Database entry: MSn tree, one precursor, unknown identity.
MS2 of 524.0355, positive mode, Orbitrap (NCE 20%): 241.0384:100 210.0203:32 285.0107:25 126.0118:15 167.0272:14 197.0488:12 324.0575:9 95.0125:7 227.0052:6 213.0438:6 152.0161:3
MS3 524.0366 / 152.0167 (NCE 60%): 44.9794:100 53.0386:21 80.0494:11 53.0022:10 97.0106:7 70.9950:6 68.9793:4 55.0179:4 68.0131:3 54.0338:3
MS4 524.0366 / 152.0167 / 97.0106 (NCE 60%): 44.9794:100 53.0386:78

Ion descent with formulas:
C19H18N5O7S3+, minus C12H12N4O6S2 gives C7H6NOS+, minus C2HNO gives C5H5S+
How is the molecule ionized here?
[M+H]+
Give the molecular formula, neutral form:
C19H17N5O7S3
Name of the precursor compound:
Ceftiofur
Enter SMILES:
CON=C(C(=O)NC1C(=O)N2C(C(=O)O)=C(CSC(=O)c3ccco3)CSC12)c1csc(N)n1
